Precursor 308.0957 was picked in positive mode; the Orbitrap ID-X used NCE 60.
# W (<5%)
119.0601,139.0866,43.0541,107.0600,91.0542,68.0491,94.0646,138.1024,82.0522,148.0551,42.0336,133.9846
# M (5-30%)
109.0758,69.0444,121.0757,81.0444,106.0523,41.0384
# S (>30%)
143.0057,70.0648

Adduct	[M+H]+
Formula	C15H15ClFN3O
Smiles	O=C(Cc1c(F)cccc1Cl)N1CC(Cn2ccnc2)C1
Name	2-(2-chloro-6-fluorophenyl)-1-{3-[(1H-imidazol-1-yl)methyl]azetidin-1-yl}ethan-1-one
